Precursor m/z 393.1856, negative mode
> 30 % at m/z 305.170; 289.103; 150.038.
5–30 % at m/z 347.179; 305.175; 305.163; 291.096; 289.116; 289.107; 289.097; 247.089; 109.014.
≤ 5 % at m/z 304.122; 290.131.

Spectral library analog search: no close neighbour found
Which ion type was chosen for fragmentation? [M+HCOO]-
Uncharged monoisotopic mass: 348.1871
Formulas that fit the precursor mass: C19H28N2O2S (+0.7 ppm), C27H24 (-1.2 ppm), C10H27F2N6O3P (+6.8 ppm), C15H24N8S (+8.4 ppm), C16H29ClF4O (+8.9 ppm); 42 CHNOPSFCl formulas within 10 ppm
Molecular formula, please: C19H28N2O2S
For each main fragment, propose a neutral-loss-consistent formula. 347.179 C19H27N2O2S-, 305.170 C17H25N2OS-, 289.103 C15H17N2O2S-, 150.038 C8H8NS-
Annotated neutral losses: CH2O2 (formic acid from the adduct) to 347.179
Ring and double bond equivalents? 7
Enter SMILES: CC(=O)N1CCC(C(=O)NC(C)c2ccc(SC(C)C)cc2)CC1
Which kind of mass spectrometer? Bruker timsTOF Pro 2
CE: 40 eV
CCS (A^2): 205.1
